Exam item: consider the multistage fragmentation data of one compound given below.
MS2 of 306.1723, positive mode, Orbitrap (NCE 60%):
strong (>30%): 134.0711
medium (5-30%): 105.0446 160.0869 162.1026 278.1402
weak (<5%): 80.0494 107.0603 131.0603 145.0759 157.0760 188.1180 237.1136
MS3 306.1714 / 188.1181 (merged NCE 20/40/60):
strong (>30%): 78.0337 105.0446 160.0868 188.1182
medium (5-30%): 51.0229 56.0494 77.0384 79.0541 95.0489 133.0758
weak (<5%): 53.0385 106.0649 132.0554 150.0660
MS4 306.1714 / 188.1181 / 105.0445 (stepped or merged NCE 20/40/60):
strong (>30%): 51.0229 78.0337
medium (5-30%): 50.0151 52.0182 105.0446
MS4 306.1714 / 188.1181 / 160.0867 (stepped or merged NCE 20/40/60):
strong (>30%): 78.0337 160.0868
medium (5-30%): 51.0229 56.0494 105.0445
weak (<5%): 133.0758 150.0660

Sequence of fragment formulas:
C18H20N5+, minus C7H6N2 gives C11H14N3+, minus C5H9N gives C6H5N2+
C18H20N5+, minus C7H6N2 gives C11H14N3+, minus C2H4 gives C9H10N3+
Q: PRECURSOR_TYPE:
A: [M+H]+
Q: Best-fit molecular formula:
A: C18H19N5
Q: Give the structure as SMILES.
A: c1ccc2c(c1)ncn2C1CN(c2cc(C3CCC3)ncn2)C1
